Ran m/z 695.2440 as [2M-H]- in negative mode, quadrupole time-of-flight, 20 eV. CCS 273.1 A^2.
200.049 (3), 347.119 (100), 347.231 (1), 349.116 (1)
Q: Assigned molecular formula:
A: C16H20N4O3S
Q: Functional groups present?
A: ester; methoxy; urea; benzene ring
Q: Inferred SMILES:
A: COC(=O)CCCc1nnc(NC(=O)NC(C)c2ccccc2)s1
